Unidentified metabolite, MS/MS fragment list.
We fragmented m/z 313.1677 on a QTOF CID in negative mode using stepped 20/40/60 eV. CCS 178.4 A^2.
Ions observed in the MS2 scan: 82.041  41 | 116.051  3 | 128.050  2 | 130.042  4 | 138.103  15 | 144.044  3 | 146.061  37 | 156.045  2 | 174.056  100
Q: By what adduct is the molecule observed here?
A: [M-H]-
Q: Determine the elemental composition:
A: C17H22N4O2
Q: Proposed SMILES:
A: CCCCn1nccc1NC(=O)NC1c2ccccc2CC1O
